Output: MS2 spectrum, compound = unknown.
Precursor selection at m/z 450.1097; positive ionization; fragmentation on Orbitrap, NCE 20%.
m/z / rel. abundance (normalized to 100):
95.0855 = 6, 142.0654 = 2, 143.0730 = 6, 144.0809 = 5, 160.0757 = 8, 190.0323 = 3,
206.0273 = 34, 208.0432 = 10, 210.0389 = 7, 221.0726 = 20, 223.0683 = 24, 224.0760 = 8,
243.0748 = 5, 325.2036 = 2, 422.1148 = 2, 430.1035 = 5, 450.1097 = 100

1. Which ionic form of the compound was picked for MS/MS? [M+H]+
2. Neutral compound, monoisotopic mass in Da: 449.1021
3. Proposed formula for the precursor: C21H19F3N3O3S+
4. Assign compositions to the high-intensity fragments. 430.1035 C21H18F2N3O3S+; 243.0748 C11H10F3N2O+; 223.0683 C11H9F2N2O+; 208.0432 C10H10NO2S+; 206.0273 C10H8NO2S+; 160.0757 C10H10NO+; 144.0809 C10H10N+; 143.0730 C10H9N+
5. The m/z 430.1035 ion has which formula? C21H18F2N3O3S+
6. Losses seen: FH (hydrogen fluoride) to 430.1035
7. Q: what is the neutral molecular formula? C21H18F3N3O3S
8. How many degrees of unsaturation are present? 13
9. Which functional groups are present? lactam, sulfonamide, benzene ring, pyridine, piperazine, trifluoromethyl
10. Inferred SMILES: FC(F)(F)c1ccc(C2C(=O)NCCN2S(=O)(=O)c2c(C)ccc3ncccc23)cc1
